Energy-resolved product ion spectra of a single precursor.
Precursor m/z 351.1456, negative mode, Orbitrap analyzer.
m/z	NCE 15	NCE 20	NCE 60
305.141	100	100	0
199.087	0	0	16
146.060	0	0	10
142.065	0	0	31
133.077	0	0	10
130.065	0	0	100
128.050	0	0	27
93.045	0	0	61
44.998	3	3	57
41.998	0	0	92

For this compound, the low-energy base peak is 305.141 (C18H17N4O-) and the high-energy base peak is 130.065 (C9H8N-).
{"adduct": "[M+HCOO]-", "fragments": "305.141 C18H17N4O-, 199.087 C12H11N2O-, 142.065 C10H8N-, 130.065 C9H8N-, 128.050 C9H6N-, 93.045 C5H5N2-, 41.998 CNO-", "formula": "C18H18N4O", "smiles": "N1(c2ccccn2)CC(NC(=O)Cc2c[nH]c3ccccc23)C1", "name": "2-(1H-indol-3-yl)-N-[1-(pyridin-2-yl)azetidin-3-yl]acetamide"}
